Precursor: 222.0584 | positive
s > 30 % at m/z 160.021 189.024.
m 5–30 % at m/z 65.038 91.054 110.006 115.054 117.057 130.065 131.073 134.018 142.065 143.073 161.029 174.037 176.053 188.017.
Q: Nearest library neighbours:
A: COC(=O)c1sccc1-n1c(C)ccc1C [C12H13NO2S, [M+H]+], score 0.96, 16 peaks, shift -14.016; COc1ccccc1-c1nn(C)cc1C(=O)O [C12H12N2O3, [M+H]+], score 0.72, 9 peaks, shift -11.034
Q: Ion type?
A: [M+H]+
Q: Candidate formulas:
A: C5H10F3NO5 (+0.1 ppm), C11H11NO2S (+0.3 ppm), C9H5F2N5 (-0.8 ppm), C6H12ClN5S (+4.2 ppm), C8H12FNO3S (-4.8 ppm)
Q: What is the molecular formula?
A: C11H11NO2S
Q: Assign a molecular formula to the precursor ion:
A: C11H12NO2S+
Q: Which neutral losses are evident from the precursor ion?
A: CH2O2 (formic acid (or H2O + CO)) to 176.053
Q: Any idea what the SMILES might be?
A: Cc1ccc(C)n1-c1ccsc1C(=O)O
Q: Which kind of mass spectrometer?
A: Orbitrap ID-X
Q: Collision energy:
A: NCE 60
